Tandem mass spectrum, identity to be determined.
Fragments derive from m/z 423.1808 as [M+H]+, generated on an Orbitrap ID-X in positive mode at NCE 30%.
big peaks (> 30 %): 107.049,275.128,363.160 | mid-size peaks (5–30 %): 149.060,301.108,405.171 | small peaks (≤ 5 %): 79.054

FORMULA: C25H26O6
NAME: 3-[(7S,8S)-5-hydroxy-2,2,7,8-tetramethyl-6-oxo-7,8-dihydropyrano[3,2-g]chromen-10-yl]-3-phenylpropanoic acid
SMILES: CC1Oc2c(c(O)c3c(c2C(CC(=O)O)c2ccccc2)OC(C)(C)C=C3)C(=O)C1C
